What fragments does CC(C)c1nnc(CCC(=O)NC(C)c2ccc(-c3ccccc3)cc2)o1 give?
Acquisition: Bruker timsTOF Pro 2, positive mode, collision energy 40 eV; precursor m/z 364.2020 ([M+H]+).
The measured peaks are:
181.1020	100
166.0787	38
165.0707	17
179.0865	15
153.0708	4
184.1091	2
